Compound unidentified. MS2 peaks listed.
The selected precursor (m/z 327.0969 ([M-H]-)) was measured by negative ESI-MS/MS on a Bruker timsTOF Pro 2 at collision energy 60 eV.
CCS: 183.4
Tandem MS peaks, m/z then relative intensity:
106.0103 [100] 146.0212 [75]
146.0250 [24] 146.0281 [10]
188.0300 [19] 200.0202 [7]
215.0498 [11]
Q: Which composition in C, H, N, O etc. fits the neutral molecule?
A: C15H15F3N2O3
Q: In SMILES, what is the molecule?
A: O=C(NC1CC2CC(C(=O)O)CC21)c1cc(C(F)(F)F)ccn1
Q: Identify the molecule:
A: rac-(1R,5R,6S)-6-[4-(trifluoromethyl)pyridine-2-amido]bicyclo[3.2.0]heptane-3-carboxylic acid
